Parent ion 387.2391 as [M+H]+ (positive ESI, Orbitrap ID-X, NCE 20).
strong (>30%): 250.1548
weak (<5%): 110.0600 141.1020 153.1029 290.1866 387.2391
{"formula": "C21H30N4O3", "fragments": "250.1548 C13H20N3O2+", "smiles": "Cc1nc(CN2CCC(CNC(=O)NCc3cccc(CO)c3)CC2)oc1C"}
